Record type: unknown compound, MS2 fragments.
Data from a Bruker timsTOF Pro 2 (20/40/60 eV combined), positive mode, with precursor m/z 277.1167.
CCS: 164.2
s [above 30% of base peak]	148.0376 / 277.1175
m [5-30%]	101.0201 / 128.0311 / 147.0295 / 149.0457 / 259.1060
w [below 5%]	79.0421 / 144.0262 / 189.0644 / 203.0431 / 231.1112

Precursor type [M+H]+; M(neutral) = 277.1167 - 1.0073 = 276.1094 Da.
Of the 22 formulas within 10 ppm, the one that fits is C12H15F3N2O2 (+3.1 ppm, RDBE 5).
Breaking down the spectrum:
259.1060 C12H14F3N2O+, loss of water (H2O)
231.1112 C11H14F3N2+, loss of CH2O2
148.0376 C6H5F3N+, loss of C6H11NO2
147.0295 C6H4F3N+, loss of C6H12NO2
128.0311 C6H4F2N+, loss of C6H12FNO2
Fragments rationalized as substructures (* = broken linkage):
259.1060 *C(CNC(=O)c1ccncc1C(F)(F)F)C(C)C
148.0376 *c1ccncc1C(F)(F)F
147.0295 *c1ccncc1C(F)(F)F
The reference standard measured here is N-(2-hydroxy-3-methylbutyl)-3-(trifluoromethyl)pyridine-4-carboxamide, C12H15F3N2O2, CC(C)C(O)CNC(=O)c1ccncc1C(F)(F)F.
